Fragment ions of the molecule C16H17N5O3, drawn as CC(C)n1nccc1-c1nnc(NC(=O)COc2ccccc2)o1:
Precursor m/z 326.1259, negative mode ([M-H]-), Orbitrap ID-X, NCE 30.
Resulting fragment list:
93.034; 8 / 117.045; 5 / 149.082; 21 / 175.050; 100 / 177.078; 6 / 192.088; 4 / 233.091; 6 / 326.125; 19
